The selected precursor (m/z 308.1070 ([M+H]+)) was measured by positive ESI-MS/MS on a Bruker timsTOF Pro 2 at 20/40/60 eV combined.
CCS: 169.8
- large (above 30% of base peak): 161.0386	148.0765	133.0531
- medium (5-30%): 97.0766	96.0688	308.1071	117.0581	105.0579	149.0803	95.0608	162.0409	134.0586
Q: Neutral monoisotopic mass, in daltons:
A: 307.0991
Q: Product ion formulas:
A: 148.0765 C9H10NO+, 133.0531 C8H7NO+, 117.0581 C8H7N+, 105.0579 C7H7N+, 97.0766 C5H9N2+, 96.0688 C5H8N2+, 95.0608 C5H7N2+
Q: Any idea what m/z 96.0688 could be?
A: C5H8N2+
Q: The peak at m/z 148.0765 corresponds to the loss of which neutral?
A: C5H8N2O2S
Q: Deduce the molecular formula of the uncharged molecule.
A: C14H17N3O3S
Q: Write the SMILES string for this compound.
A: COc1ccc2c(c1)CCN2S(=O)(=O)c1c(C)n[nH]c1C
